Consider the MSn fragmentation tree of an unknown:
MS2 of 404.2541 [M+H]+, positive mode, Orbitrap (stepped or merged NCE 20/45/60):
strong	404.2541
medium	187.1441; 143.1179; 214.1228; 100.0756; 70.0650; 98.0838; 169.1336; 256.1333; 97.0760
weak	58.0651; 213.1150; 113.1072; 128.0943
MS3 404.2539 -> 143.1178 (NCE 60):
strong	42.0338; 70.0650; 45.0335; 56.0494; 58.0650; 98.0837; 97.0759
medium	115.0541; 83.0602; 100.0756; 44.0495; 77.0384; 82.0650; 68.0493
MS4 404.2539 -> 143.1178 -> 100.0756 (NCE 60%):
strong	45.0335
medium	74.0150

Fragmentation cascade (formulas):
C22H34N3O4+ -(C15H19NO3)-> C7H15N2O+ -(C2H5N)-> C5H10NO+
Q: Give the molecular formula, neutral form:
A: C22H33N3O4
Q: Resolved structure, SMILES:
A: CCn1c(C)c(C(C)=O)c2cc(OCC(O)CN3CCN(CCO)CC3)ccc21
